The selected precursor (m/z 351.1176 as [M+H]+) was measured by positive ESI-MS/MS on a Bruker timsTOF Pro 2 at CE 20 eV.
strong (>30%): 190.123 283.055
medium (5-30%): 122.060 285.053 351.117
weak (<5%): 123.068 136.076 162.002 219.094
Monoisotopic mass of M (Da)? 350.1100. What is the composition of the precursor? C17H20FN2O3S+. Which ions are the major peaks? 283.055 C12H12FN2O3S+; 190.123 C12H16NO+; 162.002 C5H5FNO2S+; 122.060 C7H8NO+. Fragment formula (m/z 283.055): C12H12FN2O3S+. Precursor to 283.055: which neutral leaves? C5H8. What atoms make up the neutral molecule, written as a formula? C17H19FN2O3S. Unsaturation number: 9. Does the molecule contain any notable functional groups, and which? methoxy; aniline nitrogen; sulfonamide; benzene ring; pyridine; aryl fluoride. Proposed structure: COc1ccc(N(C(C)C2CC2)S(=O)(=O)c2cncc(F)c2)cc1. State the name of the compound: N-(1-cyclopropylethyl)-5-fluoro-N-(4-methoxyphenyl)pyridine-3-sulfonamide.
